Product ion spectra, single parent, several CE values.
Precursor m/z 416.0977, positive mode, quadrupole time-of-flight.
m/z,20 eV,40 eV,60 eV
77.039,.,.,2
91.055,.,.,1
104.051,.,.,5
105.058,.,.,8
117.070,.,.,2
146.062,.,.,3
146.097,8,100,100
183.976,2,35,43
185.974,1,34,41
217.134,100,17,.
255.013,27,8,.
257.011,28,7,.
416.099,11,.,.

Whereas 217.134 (C13H17N2O+) is the most intense fragment under gentle conditions, 146.097 (C10H12N+) prevails under harsh ones.
Question: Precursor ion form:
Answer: [M+H]+
Question: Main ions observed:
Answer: 255.013 C10H12BrN2O+, 217.134 C13H17N2O+, 183.976 C7H7BrN+, 146.097 C10H12N+
Question: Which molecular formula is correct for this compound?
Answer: C20H22BrN3O2
Question: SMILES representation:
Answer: c1c(NC(=O)CN(C)CC(=O)Nc2ccccc2Br)ccc2c1CCC2
